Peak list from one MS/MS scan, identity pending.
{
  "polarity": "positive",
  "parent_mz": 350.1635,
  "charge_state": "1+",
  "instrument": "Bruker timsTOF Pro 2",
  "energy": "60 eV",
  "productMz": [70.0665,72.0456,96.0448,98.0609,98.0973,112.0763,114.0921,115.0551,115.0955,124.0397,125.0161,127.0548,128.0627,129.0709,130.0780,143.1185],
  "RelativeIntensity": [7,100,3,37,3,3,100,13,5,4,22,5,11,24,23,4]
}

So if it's [M+H]+, the molecule itself is 350.1635 - 1.0073 = 349.1562 Da.
Mass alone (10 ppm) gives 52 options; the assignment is C18H24ClN3O2, error +1.5 ppm, RDBE 8.
Subformula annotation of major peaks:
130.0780 C10H10+, loss of C8H15ClN3O2
129.0709 C10H9+, loss of C8H16ClN3O2
125.0161 C7H6Cl+, loss of C11H19N3O2; chlorobenzyl
115.0551 C9H7+, loss of C9H18ClN3O2
114.0921 C6H12NO+, loss of C12H13ClN2O
98.0609 C5H8NO+, loss of C13H17ClN2O
72.0456 C3H6NO+, loss of C15H19ClN2O
Fragment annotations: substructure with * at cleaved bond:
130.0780 *c1ccccc1C1CC(*)C1
129.0709 *c1ccccc1C1CC(*)C1
125.0161 *C(*)c1ccccc1Cl
72.0456 *C(=O)N(C)C
Hence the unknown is CN(C)C(=O)C1CCN(C(=O)NC2CC(c3ccccc3Cl)C2)C1, corresponding to C18H24ClN3O2.
